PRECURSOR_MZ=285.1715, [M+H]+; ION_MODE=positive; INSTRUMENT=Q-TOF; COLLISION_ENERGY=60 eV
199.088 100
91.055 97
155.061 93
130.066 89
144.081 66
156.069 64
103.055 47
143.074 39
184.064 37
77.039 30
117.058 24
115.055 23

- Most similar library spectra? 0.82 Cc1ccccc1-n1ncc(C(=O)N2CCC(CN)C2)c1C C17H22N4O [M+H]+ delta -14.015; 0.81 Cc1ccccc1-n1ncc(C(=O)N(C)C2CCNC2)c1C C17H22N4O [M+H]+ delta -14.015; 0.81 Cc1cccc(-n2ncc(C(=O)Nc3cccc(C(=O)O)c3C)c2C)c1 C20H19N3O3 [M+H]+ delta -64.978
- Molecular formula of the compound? C16H20N4O
- Interpreted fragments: 199.088 C12H11N2O+; 184.064 C11H8N2O+; 156.069 C10H8N2+; 155.061 C10H7N2+; 91.055 C7H7+; 77.039 C6H5+
- Suggested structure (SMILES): Cc1ccccc1-n1ncc(C(=O)NC2CCNC2)c1C
- Proposed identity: 5-methyl-1-(2-methylphenyl)-N-(pyrrolidin-3-yl)-1H-pyrazole-4-carboxamide
